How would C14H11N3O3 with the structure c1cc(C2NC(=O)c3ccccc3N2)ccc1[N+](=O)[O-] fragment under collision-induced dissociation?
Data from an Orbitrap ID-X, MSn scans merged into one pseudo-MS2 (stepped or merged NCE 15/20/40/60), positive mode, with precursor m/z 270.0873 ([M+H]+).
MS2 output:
strong (>30%): 207.0678 [C14H9NO+] 253.0607 [C14H9N2O3+]
medium (5-30%): 77.0385 [C6H5+] 95.0490 105.0334 [C7H5O+] 152.0619 167.0729 178.0651 [C13H8N+] 179.0729 [C13H9N+] 206.0601 [C14H8NO+]
weak (<5%): 51.0229 151.0541 153.0572 195.0677 [C13H9NO+] 239.0577 [C14H9NO3+] 270.0860 [C14H12N3O3+]
